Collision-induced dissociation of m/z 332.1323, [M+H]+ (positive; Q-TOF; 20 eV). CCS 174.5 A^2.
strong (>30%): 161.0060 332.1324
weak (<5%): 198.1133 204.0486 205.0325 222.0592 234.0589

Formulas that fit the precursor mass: C18H21NO3S (+2.4 ppm), C15H19F2NO5 (+5.7 ppm), C12H24Cl2FN3O2 (+6.2 ppm); 54 CHNOPSFCl formulas within 10 ppm. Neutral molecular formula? C18H21NO3S. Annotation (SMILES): O=C(c1cc2ccccc2s1)N1CCOCC2(CCOCC2)C1.
